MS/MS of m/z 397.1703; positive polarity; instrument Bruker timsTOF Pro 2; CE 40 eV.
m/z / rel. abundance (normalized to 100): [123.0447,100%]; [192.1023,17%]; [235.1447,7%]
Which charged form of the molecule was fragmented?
[M+H]+
What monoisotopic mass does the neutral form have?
396.1620
Which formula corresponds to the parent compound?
C21H24N4O2S
Annotate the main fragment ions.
235.1447 C13H19N2O2+; 192.1023 C11H14NO2+; 123.0447 C7H7O2+
Suggested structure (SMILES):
Cc1cc(C(=O)NC2CCN(Cc3nnc(-c4ccccc4)s3)CC2)c(C)o1
